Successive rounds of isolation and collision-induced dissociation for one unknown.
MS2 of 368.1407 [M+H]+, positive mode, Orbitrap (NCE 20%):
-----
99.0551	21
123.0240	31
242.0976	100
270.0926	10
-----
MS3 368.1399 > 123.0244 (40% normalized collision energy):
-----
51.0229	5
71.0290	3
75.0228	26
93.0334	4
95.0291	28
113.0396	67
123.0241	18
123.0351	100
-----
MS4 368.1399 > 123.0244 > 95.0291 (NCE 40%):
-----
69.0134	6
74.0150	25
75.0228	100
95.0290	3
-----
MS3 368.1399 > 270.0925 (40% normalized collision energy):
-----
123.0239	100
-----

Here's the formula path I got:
C20H19FN3O3+ -(C13H15N3O2)-> C7H4FO+ -(CO)-> C6H4F+
C20H19FN3O3+ -(C4H6N2O)-> C16H13FNO2+
Best-fit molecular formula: C20H18FN3O3
Translate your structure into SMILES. Cc1cc(NC(=O)C(Cc2ccccc2)NC(=O)c2ccc(F)cc2)no1
